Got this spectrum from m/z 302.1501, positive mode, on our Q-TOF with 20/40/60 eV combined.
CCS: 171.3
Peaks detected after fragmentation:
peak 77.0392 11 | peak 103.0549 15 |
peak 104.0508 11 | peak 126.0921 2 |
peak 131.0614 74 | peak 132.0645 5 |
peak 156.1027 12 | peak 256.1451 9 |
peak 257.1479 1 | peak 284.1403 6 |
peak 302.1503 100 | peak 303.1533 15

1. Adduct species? [M+H]+
2. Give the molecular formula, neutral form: C16H19N3O3
3. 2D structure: CC1CN(C(=O)Cn2ncc3ccccc32)CCC1C(=O)O
